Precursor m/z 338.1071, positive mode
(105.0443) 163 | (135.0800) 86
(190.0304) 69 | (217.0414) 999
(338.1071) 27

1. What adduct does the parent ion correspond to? [M+H]+
2. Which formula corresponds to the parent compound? C17H15N5OS
3. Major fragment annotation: 217.0414 C9H7N5S+, 135.0800 C9H11O+
4. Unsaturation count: 13
5. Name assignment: 2,6-dimethylphenyl [3-(2-pyridinyl)[1,2,4]triazolo[3,4-b][1,3,4]thiadiazol-6-yl]methyl ether
6. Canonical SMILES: Cc1cccc(C)c1OCc1nn2c(-c3ccccn3)nnc2s1
7. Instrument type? Orbitrap ID-X
8. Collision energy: NCE 30
